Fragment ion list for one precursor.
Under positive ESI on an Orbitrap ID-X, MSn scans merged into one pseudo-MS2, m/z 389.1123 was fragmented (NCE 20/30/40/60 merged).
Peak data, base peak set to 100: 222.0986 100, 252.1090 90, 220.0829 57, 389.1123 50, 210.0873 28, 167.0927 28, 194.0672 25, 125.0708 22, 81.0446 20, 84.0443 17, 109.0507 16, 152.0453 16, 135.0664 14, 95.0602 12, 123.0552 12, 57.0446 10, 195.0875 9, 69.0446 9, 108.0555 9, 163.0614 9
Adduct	[M+H]+
Neutral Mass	388.1051
Formula	C17H17ClN6O3
Groups	methoxy; benzene ring; imidazole; pyrimidine; aryl chloride
Smiles	COCCn1c2c(=O)n(C)c(=O)n(C)c2n2c(-c3ccc(Cl)cc3)nnc12
